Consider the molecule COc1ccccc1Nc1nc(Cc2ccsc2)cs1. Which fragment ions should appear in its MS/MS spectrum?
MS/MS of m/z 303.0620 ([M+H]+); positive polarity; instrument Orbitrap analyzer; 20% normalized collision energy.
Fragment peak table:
mz,rel. int. (%)
97.0106,3
219.0590,13
303.0624,100
